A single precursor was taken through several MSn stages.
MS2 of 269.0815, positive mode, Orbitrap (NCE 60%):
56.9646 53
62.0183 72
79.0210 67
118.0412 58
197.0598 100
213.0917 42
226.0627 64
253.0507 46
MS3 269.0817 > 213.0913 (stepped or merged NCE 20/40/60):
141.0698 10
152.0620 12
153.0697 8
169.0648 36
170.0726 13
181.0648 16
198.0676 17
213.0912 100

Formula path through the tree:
C16H13O4+ -(C2O2)-> C14H13O2+
Question: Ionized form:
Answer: [M+H-H2O]+
Question: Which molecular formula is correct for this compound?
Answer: C16H14O5
Question: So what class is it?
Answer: Phenylpropanoids and polyketides > Flavonoids > O-methylated flavonoids
Question: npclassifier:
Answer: Shikimates and Phenylpropanoids / Flavonoids / Flavanones
Question: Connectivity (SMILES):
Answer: COc1ccc(C2CC(=O)c3c(O)cc(O)cc3O2)cc1
Question: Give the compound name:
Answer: Isosakuranetin
Question: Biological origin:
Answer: Chromolaena odorata, Artemisia campestris, among others
